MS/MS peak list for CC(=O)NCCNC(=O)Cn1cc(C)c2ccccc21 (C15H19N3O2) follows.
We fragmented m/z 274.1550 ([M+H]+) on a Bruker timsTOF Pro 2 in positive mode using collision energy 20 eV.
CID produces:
large [30-100%]: 144.081 215.119
medium [5-30%]: 232.145 274.155 214.135
small [0-5%]: 256.144
